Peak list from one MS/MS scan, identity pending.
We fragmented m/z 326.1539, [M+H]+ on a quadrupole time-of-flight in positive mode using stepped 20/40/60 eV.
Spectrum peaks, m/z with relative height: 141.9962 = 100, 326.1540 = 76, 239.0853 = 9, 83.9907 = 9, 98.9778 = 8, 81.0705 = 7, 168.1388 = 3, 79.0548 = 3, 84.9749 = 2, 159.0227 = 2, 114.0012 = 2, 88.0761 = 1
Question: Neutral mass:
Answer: 325.1460
Question: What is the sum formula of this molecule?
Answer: C15H23N3O3S
Question: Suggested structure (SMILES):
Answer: COc1cc(C(=O)NC2CC(N3CCOCC3)C2(C)C)sn1
Question: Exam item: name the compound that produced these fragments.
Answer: N-[2,2-dimethyl-3-(morpholin-4-yl)cyclobutyl]-3-methoxy-1,2-thiazole-5-carboxamide
